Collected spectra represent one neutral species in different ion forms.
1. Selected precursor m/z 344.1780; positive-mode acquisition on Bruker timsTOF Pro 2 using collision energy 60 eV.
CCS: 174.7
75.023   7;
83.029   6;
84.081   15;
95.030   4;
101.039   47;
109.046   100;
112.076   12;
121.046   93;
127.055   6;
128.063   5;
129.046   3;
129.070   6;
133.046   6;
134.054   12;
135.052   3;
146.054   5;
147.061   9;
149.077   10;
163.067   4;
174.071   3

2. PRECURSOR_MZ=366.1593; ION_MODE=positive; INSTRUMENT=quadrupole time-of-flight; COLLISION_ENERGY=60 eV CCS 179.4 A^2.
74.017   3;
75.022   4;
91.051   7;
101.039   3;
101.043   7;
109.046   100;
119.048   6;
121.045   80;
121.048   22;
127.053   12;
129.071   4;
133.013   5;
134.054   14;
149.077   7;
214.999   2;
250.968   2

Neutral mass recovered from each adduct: 343.1707 from 344.1780 as [M+H]+, 343.1701 from 366.1593 as [M+Na]+.
Molecular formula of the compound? C19H22FN3O2. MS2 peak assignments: from the [M+Na]+ precursor, 149.077 C10H10F+, 134.054 C9H7F+, 121.045 C8H6F+, 119.048 C6H8NaO+, 109.046 C7H6F+. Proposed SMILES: CC(=O)N1CCCC(c2nc(C3(c4ccc(F)cc4)CCC3)no2)C1.
